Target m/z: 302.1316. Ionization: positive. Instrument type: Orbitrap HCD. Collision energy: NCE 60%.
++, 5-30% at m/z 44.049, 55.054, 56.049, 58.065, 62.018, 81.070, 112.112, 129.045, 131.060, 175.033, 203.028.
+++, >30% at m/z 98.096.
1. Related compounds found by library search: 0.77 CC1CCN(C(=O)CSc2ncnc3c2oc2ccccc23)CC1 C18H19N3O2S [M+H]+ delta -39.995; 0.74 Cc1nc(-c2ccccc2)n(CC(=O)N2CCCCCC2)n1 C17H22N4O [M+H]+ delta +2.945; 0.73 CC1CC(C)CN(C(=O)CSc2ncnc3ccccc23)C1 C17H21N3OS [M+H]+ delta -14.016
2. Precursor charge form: [M+H]+
3. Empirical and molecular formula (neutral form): C16H19N3OS
4. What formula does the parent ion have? C16H20N3OS+
5. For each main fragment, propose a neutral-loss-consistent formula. 175.033 C9H7N2S+, 98.096 C6H12N+, 55.054 C4H7+
6. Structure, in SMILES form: O=C(CSc1ncnc2ccccc12)N1CCCCCC1
